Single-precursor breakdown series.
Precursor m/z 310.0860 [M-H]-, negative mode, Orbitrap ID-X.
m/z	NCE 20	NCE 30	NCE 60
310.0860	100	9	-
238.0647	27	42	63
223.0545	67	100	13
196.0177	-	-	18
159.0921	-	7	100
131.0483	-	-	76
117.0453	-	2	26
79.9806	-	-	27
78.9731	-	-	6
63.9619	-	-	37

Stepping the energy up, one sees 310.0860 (C13H16N3O4S-) lose its lead to 159.0921 (C10H11N2-).
Question: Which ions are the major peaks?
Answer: 238.0647 C10H12N3O2S-; 223.0545 C10H11N2O2S-; 196.0177 C7H6N3O2S-; 159.0921 C10H11N2-; 117.0453 C7H5N2-; 79.9806 H2NO2S-; 63.9619 O2S-
Question: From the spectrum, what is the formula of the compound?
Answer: C13H17N3O4S
Question: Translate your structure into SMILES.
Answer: CC(NS(=O)(=O)c1ccc2c(cnn2C(C)C)c1)C(=O)O
